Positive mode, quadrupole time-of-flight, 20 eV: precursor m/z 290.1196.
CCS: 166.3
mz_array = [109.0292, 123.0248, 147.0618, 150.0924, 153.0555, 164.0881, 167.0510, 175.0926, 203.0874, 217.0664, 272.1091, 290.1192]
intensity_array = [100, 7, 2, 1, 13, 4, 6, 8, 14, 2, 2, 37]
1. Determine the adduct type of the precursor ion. [M+H]+
2. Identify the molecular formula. C16H16FNO3
3. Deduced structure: Cc1occc1C(=O)N1CCOC(c2ccc(F)cc2)C1
4. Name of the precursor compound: 2-(4-fluorophenyl)-4-(2-methylfuran-3-carbonyl)morpholine
